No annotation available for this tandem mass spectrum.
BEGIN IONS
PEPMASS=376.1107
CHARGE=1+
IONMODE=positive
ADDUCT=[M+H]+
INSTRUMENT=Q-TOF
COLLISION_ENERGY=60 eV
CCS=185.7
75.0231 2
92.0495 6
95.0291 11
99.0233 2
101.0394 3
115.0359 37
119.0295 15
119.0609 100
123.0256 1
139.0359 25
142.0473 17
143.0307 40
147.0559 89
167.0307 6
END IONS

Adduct [M+H]+ -> M = 376.1107 - 1.0073 = 375.1034 Da
Elemental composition C18H15F2N3O4 (+1.0 ppm, RDBE 12), picked from 123 formulas within 10 ppm.
Annotated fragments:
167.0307 C9H5F2O+, loss of C9H11N3O3
142.0473 C7H6F2N+, loss of C11H10N2O4
139.0359 C8H5F2+, loss of C10H11N3O4
119.0609 C7H7N2+, loss of C11H9F2NO4
119.0295 C8H4F+, loss of C10H12FN3O4
115.0359 C6H5F2+, loss of C12H11N3O4
95.0291 C6H4F+, loss of C12H12FN3O4
Substructure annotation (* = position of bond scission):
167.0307 *C(=O)CC(*)c1ccc(F)cc1F
142.0473 *NC(*)c1ccc(F)cc1F
139.0359 *CC(*)c1ccc(F)cc1F
115.0359 *c1ccc(F)cc1F
The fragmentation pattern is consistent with c1(F)cc(F)ccc1C(CC(=O)O)NC(=O)Cn1c(=O)[nH]c2ccccc21, formula C18H15F2N3O4.
